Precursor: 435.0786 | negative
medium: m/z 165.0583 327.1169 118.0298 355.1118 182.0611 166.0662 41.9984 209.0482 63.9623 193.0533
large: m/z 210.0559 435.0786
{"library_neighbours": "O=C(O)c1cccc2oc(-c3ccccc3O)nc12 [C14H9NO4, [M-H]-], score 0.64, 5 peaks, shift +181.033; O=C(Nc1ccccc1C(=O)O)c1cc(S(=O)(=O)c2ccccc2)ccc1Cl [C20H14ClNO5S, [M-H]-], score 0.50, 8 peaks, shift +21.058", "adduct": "[M-H]-", "neutral_mass": "436.0860", "candidate_formulas": "C20H21ClN2O5S (-0.2 ppm), C17H23F2N2O3PS2 (+0.7 ppm), C21H16F4N2O2S (-2.3 ppm), C11H20F4O13 (+4.3 ppm), C13H17F5N4O5S (+4.3 ppm); 166 CHNOPSFCl formulas within 5 ppm", "formula": "C20H21ClN2O5S", "fragments": "355.1118 C19H19N2O3S-, 327.1169 C18H19N2O2S-, 210.0559 C13H8NO2-, 118.0298 C7H4NO-, 41.9984 CNO-", "groups": "carboxylic acid; amide; sulfonamide; benzene ring; aryl chloride", "smiles": "O=C(Nc1ccccc1C(=O)O)c1cc(S(=O)(=O)N2CCCCCC2)ccc1Cl", "instrument": "Orbitrap ID-X, MSn scans merged into one pseudo-MS2", "collision_energy": "NCE 20/40/45/60 merged"}
